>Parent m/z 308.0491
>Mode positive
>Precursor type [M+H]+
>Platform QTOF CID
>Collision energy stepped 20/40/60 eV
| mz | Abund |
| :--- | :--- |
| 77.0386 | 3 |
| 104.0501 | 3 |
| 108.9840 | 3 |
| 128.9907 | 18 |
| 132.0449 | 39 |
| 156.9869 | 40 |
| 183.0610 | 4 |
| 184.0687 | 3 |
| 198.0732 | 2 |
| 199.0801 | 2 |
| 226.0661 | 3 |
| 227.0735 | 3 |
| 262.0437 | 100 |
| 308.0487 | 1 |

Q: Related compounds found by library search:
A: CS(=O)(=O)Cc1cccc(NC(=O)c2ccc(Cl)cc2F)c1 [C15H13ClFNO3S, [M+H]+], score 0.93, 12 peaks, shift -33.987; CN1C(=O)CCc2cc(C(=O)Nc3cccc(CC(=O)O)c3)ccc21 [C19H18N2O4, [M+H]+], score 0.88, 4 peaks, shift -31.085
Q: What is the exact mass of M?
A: 307.0411
Q: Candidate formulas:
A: C15H11ClFNO3 (+2.2 ppm), C14H11FNO4P (+2.8 ppm), C10H20Cl2FNS2 (+6.5 ppm), C10H14ClN3O4S (+8.0 ppm); 69 CHNOPSFCl formulas within 10 ppm
Q: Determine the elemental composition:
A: C15H11ClFNO3
Q: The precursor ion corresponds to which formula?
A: C15H12ClFNO3+
Q: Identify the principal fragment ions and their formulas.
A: 262.0437 C14H10ClFNO+, 156.9869 C7H3ClFO+, 132.0449 C8H6NO+, 128.9907 C6H3ClF+, 77.0386 C6H5+
Q: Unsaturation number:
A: 10
Q: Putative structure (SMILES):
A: c1(F)ccc(C(=O)Nc2cccc(CC(=O)O)c2)c(Cl)c1
